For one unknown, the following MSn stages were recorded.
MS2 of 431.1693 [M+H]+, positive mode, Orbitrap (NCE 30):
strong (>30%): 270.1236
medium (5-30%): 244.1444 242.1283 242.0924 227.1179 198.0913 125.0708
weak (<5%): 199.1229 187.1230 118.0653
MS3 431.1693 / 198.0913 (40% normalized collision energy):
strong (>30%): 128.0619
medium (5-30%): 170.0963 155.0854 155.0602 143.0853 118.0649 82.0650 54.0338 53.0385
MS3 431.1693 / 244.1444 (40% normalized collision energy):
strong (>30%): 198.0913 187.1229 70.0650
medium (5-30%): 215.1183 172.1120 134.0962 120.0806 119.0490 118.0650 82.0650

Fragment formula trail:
C22H22F3N4O2+, minus C9H10F3N3O gives C13H12NO+
C22H22F3N4O2+, minus C8H4F3NO gives C14H18N3O+
What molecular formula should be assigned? C22H21F3N4O2
Give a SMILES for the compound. Cc1cccc(C2=NC3(CCN(C(=O)Nc4ccccc4C(F)(F)F)CC3)NC2=O)c1
